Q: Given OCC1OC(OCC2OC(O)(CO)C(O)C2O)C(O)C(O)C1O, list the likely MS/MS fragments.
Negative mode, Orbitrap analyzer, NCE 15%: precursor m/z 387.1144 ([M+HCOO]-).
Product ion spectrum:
strong (>30%): 179.0554
medium (5-30%): 101.0239 341.1082 221.0660 89.0239 161.0448 119.0344 143.0343 323.0977
weak (<5%): 113.0239 59.0134 71.0134 131.0344 281.0868
